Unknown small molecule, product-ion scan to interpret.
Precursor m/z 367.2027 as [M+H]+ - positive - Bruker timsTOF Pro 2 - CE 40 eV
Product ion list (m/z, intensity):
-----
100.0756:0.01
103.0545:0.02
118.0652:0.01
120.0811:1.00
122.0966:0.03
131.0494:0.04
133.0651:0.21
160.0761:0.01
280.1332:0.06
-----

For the [M+H]+ case the neutral comes to 367.2027 - 1.0073 = 366.1954 Da.
Neutral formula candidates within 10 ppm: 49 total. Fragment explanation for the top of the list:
C19H27FN2O4 -0.2 ppm, 96%
C22H26N2O3 +3.0 ppm, 100%
C17H27ClN6O +5.3 ppm, 100%
C16H27N6O2P +5.8 ppm, 100%
C15H23FN8O2 +7.2 ppm, 100%
Rather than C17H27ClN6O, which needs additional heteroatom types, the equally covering C22H26N2O3 is selected (+3.0 ppm, RDBE 11).
Annotated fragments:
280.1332 C18H18NO2+, loss of morpholine (C4H9NO)
133.0651 C9H9O+, loss of C13H18N2O2
131.0494 C9H7O+, loss of C13H20N2O2
122.0966 C8H12N+, loss of C14H15NO3
120.0811 C8H10N+, loss of C14H17NO3
Final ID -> O=C(Cc1ccc2c(c1)CCO2)Nc1ccc(CCN2CCOCC2)cc1 | C22H26N2O3
Exact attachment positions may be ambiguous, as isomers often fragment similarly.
